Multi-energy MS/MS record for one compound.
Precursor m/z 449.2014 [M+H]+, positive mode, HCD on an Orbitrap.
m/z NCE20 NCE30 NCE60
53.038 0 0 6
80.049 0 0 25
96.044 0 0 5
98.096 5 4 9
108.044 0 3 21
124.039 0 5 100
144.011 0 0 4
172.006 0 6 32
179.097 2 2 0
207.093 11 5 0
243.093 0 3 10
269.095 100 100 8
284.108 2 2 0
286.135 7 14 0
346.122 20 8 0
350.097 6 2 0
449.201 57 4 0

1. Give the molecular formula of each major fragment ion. 286.135 C16H17FN3O+; 269.095 C12H17N2O3S+; 243.093 C14H12FN2O+; 207.093 C11H12FN2O+; 172.006 C6H6NO3S+; 108.044 C6H6NO+; 80.049 C5H6N+
2. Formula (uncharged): C22H29FN4O3S
3. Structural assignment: CC1CCN(S(=O)(=O)c2cc(C(=O)N3CCN(c4ccccc4F)CC3)n(C)c2)CC1
4. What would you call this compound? 1-(2-FLUOROPHENYL)-4-{1-METHYL-4-[(4-METHYLPIPERIDIN-1-YL)SULFONYL]-1H-PYRROLE-2-CARBONYL}PIPERAZINE
